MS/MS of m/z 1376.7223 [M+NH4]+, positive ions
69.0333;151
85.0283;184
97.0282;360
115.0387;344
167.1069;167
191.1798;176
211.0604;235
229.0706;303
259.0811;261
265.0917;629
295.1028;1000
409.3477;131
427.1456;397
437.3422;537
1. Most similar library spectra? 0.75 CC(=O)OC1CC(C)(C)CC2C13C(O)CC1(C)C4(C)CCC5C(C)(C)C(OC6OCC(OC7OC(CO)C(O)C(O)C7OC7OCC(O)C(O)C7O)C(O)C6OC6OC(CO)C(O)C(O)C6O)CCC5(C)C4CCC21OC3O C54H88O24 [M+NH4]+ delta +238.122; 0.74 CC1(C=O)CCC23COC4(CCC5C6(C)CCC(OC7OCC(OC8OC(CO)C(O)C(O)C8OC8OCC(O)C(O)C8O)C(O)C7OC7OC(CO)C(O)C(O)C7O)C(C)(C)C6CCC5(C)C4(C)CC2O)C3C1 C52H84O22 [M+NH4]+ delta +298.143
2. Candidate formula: C67H106O28
3. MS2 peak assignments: 295.1028 C11H19O9+, 265.0917 C10H17O8+, 259.0811 C11H15O7+, 229.0706 C10H13O6+, 167.1069 C10H15O2+, 115.0387 C5H7O3+, 97.0282 C5H5O2+, 85.0283 C4H5O2+
4. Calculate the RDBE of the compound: 15
5. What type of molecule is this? Lipids and lipid-like molecules > Prenol lipids > Terpene glycosides
6. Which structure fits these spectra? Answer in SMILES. C=CC(C)(O)CCC=C(C)C(=O)OC1CC2(C(=O)O)CCC3(C)C(=CCC4C5(C)CCC(OC6OC(COC7OCC(O)C(O)C7O)C(O)C(OC7OCC(O)C(O)C7O)C6OC6OC(CO)C(O)C(O)C6OC6OCC(O)C(O)C6O)C(C)(C)C5CCC43C)C2CC1(C)C
7. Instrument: Orbitrap ID-X
8. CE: NCE 15/20/60 merged
